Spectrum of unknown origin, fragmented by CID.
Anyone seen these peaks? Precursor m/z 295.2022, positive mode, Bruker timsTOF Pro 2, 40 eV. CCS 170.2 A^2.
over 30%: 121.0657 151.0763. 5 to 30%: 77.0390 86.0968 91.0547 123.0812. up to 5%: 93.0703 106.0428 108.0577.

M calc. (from [M+H]+): 295.2022 - 1.0073 = 294.1949 Da
Formula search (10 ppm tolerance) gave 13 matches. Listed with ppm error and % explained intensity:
C13H27FN2O4 -1.9 ppm, 4%
C16H26N2O3 +2.0 ppm, 99%
C11H27ClN6O +4.9 ppm, 4%
C14H23FN6 -6.5 ppm, 21%
C9H23FN8O2 +7.2 ppm, 6%
Discriminating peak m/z 121.0657: C16H26N2O3 explains as C8H9O+; C14H23FN6 has no candidate.
Best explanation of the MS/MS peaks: C16H26N2O3 (+2.0 ppm, RDBE 5).
Consistent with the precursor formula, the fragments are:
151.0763 C9H11O2+, loss of C7H16N2O
123.0812 C8H11O+, loss of C8H16N2O2
121.0657 C8H9O+, loss of C8H18N2O2
91.0547 C7H7+, loss of C9H20N2O3; benzyl/tropylium
86.0968 C5H12N+, loss of C11H15NO3
77.0390 C6H5+, loss of C10H22N2O3; phenyl
Putative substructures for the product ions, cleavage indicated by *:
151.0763 *Cc1cc(OC)ccc1OC
86.0968 *C(N)C(C)(C)C
Compound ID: (2S)-2-amino-N-[(2,5-dimethoxyphenyl)methyl]-N,3,3-trimethylbutanamide; molecular formula C16H26N2O3; SMILES C(N)(C(=O)N(C)Cc1cc(OC)ccc1OC)C(C)(C)C
